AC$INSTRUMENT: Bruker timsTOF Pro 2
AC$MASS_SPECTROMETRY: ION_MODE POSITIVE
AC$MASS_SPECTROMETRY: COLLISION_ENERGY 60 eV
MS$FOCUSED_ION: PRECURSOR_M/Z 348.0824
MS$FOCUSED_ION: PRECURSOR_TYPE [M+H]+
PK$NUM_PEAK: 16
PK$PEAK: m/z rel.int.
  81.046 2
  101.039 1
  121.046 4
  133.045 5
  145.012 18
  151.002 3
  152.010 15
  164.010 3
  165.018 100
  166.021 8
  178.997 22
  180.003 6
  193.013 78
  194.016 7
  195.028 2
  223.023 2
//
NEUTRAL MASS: 347.0740
FORMULA: C16H14FN3O3S
FRAGMENTS: 193.013 C10H6FOS+, 178.997 C9H4FOS+, 165.018 C9H6FS+
SMILES: COC(=O)c1sc2cccc(F)c2c1CNC(=O)Cn1cccn1
NAME: methyl 4-fluoro-3-{[2-(1H-pyrazol-1-yl)acetamido]methyl}-1-benzothiophene-2-carboxylate
